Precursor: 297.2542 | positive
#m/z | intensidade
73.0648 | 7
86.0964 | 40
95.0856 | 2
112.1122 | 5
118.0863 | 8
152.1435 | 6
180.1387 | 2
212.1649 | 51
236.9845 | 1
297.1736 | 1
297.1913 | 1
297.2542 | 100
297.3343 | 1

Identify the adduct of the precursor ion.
[M+H]+
What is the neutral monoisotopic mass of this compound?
296.2464
Deduce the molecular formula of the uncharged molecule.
C17H32N2O2
Top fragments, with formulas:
212.1649 C12H22NO2+; 152.1435 C10H18N+; 118.0863 C5H12NO2+; 112.1122 C7H14N+; 86.0964 C5H12N+; 73.0648 C4H9O+
Output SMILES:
COC(C)(C)C(=O)NCC1(N2CCCCC2)CCCCC1
Which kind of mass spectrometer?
Orbitrap ID-X
Collision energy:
20% (normalized)
